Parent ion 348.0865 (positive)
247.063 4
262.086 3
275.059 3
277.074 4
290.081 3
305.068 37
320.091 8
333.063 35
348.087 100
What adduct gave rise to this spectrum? [M+H]+. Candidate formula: C20H13NO5. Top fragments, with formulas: 333.063 C19H11NO5+, 320.091 C19H14NO4+, 305.068 C18H11NO4+, 290.081 C18H12NO3+, 277.074 C17H11NO3+. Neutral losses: CH3 (a methyl radical) to 333.063, CO (carbon monoxide) to 320.091. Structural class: Organoheterocyclic compounds > Quinolines and derivatives. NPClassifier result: Alkaloids / Tyrosine alkaloids / Isoquinoline alkaloids. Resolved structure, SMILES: Cn1c(=O)c2c3c(ccc2c2ccc4cc5c(cc4c21)OCO5)OCO3. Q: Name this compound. Hydroxysanguinarine. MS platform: Orbitrap ID-X. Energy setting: NCE 20/45/60 merged.
